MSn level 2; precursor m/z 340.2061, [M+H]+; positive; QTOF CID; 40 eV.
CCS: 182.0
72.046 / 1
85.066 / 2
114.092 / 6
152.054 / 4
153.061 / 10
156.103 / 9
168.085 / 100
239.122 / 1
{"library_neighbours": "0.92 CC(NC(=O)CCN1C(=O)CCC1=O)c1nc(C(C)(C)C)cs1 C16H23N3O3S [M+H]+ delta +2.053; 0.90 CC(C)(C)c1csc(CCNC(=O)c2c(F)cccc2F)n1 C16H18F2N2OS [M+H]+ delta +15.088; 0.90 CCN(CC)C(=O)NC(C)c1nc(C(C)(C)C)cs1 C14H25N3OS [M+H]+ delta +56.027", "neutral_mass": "339.1980", "candidate_formulas": "C25H25N (+0.4 ppm), C17H29N3O2S (+2.3 ppm), C12H30ClN7S (+4.8 ppm); 28 CHNOPSFCl formulas within 10 ppm", "formula": "C17H29N3O2S", "precursor_ion": "C17H30N3O2S+", "fragments": "168.085 C9H14NS+, 156.103 C8H14NO2+, 153.061 C8H11NS+, 152.054 C8H10NS+, 114.092 C6H12NO+", "rdbe": "5", "smiles": "O=C(NCCC(=O)NC(C)c1nc(C(C)(C)C)cs1)C(C)(C)C", "name": "N-(2-{[1-(4-tert-butyl-1,3-thiazol-2-yl)ethyl]carbamoyl}ethyl)-2,2-dimethylpropanamide"}
